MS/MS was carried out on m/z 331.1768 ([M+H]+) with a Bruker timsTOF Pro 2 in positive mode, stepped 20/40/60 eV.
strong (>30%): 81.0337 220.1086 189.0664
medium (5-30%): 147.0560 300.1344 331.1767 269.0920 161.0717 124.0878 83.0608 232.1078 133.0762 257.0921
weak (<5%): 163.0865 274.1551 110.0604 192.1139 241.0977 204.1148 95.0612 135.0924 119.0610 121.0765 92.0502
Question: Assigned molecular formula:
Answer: C17H22N4O3
Question: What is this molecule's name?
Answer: (2S,3S)-N-[(furan-2-yl)methyl]-N,1-dimethyl-2-(1-methyl-1H-pyrazol-5-yl)-6-oxopiperidine-3-carboxamide
Question: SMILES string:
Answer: CN(Cc1ccco1)C(=O)C1CCC(=O)N(C)C1c1ccnn1C
